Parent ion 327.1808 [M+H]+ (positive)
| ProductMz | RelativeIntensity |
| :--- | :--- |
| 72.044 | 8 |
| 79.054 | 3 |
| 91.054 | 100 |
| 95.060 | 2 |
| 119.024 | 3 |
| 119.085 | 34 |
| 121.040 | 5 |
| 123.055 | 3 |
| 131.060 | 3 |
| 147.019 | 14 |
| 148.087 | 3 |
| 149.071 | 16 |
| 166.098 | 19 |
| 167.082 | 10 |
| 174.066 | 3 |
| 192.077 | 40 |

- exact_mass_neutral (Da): 326.1743
- Which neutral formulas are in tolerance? C10H26N6O4S (-0.3 ppm), C18H22N4O2 (-2.3 ppm), C11H19FN10O (+2.4 ppm), C11H22N10S (-4.4 ppm); 17 CHNOPSFCl formulas within 5 ppm
- Elemental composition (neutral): C18H22N4O2
- Annotate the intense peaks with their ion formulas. 192.077 C9H10N3O2+; 166.098 C8H12N3O+; 149.071 C8H9N2O+; 148.087 C8H10N3+; 147.019 C7H3N2O2+; 121.040 C6H5N2O+; 119.085 C9H11+; 72.044 C3H6NO+
- Canonical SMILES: CN(C)C(=O)c1ccnc(NC(=O)NC(C)(C)c2ccccc2)c1
- Instrument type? Orbitrap ID-X
- Which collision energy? NCE 60
